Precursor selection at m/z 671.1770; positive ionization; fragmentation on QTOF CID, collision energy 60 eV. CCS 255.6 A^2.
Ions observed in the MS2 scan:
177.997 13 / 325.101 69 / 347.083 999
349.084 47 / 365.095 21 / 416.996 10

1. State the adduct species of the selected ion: [2M+Na]+
2. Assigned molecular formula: C18H16N2O2S
3. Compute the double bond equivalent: 12
